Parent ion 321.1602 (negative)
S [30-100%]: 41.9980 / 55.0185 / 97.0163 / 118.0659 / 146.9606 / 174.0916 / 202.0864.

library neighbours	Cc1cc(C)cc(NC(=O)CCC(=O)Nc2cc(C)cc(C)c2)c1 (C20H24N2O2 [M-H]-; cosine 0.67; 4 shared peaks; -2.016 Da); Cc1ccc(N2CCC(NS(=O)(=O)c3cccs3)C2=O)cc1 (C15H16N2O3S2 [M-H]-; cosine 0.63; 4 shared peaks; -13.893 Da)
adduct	[M-H]-
candidate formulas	C15H22F4N2O (+2.0 ppm), C20H22N2O2 (-2.0 ppm), C11H24FN6O2P (-2.4 ppm), C12H24ClFN6O (-2.9 ppm); 14 CHNOPSFCl formulas within 5 ppm
formula	C20H22N2O2
fragments	202.0864 C12H12NO2-, 174.0916 C11H12NO-, 97.0163 C4H3NO2-
groups	amide, lactam, benzene ring
smiles	Cc1ccc(N2CC(C(=O)NC(C)c3ccccc3)CC2=O)cc1
instrument	Orbitrap ID-X
collision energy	NCE 60
